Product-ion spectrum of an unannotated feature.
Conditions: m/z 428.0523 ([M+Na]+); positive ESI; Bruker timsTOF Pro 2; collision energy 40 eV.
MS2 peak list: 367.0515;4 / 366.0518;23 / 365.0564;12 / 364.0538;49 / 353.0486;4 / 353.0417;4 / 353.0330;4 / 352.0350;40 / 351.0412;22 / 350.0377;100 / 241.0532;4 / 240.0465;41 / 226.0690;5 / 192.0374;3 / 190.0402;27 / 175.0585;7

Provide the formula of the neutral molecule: C20H20ClNO2S2
Molecular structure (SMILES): CCN(Cc1cccc(Cl)c1)C(=O)c1sc2ccccc2c1CS(C)=O
